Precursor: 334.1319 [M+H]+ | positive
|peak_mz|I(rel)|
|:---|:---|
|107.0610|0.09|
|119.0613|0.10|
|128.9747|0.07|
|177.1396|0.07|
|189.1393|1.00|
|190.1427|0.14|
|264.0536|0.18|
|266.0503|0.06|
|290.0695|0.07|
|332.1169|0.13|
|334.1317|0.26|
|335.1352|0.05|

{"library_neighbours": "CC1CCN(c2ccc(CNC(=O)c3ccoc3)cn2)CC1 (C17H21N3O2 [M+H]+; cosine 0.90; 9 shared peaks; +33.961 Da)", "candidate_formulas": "C17H20ClN3O2 (+0.7 ppm), C15H16FN5O3 (+2.7 ppm), C15H25ClNO3P (-4.3 ppm), C15H19ClF3N3 (+8.0 ppm); 57 CHNOPSFCl formulas within 10 ppm", "formula": "C17H20ClN3O2", "precursor_ion": "C17H21ClN3O2+", "rdbe": "9", "smiles": "CC1CCN(c2ccc(CNC(=O)c3ccoc3Cl)cn2)CC1", "instrument": "Bruker timsTOF Pro 2", "collision_energy": "40 eV", "ccs": "184.8"}
